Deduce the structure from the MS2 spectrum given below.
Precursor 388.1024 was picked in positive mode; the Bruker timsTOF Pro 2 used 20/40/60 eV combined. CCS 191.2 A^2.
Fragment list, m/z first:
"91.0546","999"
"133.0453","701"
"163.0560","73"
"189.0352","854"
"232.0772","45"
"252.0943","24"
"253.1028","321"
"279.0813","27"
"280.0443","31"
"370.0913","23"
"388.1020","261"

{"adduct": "[M+H]+", "precursor_ion": "C20H19FNO4S+", "diagnostic_ions": "91.0546 = benzyl/tropylium", "formula": "C20H18FNO4S", "rdbe": "12", "smiles": "O=C(NCCS(=O)(=O)Cc1ccccc1)c1ccc(-c2ccccc2F)o1"}
